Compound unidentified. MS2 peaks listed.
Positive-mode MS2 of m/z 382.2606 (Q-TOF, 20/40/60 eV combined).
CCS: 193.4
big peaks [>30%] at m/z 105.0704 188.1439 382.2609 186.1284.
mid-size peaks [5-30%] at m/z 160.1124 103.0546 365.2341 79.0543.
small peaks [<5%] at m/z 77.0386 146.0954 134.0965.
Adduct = [M+H]+
Precursor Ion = C22H32N5O+
Fragments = 188.1439 C13H18N+, 186.1284 C13H16N+, 160.1124 C11H14N+, 105.0704 C8H9+, 103.0546 C8H7+
Formula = C22H31N5O
Groups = lactam; secondary amine; tertiary amine; benzene ring; piperidine; pyrazole
Smiles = Cn1cc(C2NC(=O)CCC2NC2CCN(CCc3ccccc3)CC2)cn1
